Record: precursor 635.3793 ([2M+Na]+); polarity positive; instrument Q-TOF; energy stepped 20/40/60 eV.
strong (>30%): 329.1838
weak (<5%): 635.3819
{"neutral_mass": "306.1943", "formula": "C17H26N2O3", "fragments": "329.1838 C17H26N2NaO3+"}
